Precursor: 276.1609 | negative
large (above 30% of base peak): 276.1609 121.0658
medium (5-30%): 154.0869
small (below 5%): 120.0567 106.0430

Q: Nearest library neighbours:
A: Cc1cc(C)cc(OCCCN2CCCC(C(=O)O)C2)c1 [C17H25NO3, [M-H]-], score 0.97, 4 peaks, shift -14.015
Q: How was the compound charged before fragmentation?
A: [M-H]-
Q: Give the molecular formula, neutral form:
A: C16H23NO3
Q: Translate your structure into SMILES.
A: Cc1ccc(C)c(OCCN2CCCC(C(=O)O)C2)c1
Q: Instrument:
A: Bruker timsTOF Pro 2
Q: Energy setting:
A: 20/40/60 eV combined
Q: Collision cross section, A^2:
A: 169.9
